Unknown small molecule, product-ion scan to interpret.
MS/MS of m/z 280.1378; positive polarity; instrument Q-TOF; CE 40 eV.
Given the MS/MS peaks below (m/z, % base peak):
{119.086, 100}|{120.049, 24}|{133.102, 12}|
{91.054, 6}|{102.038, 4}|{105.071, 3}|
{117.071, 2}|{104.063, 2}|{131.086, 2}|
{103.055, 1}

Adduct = [M+H]+
Neutral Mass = 279.1293
Precursor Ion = C15H22NO2S+
Fragments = 133.102 C10H13+, 120.049 C4H10NOS+, 119.086 C9H11+, 102.038 C4H8NS+, 91.054 C7H7+
Diagnostic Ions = 91.054 = benzyl/tropylium
Formula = C15H21NO2S
Rdbe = 6
Groups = amide; benzene ring
Smiles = Cc1ccc(CCC(=O)N2CCS(=O)CC2)c(C)c1
